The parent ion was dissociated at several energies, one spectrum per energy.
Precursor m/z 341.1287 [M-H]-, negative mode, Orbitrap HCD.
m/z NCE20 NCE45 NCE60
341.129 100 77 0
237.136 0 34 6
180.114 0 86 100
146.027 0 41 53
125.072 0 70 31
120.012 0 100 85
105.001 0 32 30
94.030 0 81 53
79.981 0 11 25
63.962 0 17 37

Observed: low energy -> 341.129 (C14H21N4O4S-) base peak; high energy -> 180.114 (C9H14N3O-) base peak.
Which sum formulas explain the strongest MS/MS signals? 237.136 C11H17N4O2-, 180.114 C9H14N3O-, 146.027 C5H8NO2S-, 120.012 C3H6NO2S-, 105.001 C3H5O2S-, 79.981 H2NO2S-, 63.962 O2S-
From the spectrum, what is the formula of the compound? C14H22N4O4S
What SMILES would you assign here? Cn1cc(N2CCC(NS(=O)(=O)C3CC3)CC2)c(=O)n(C)c1=O
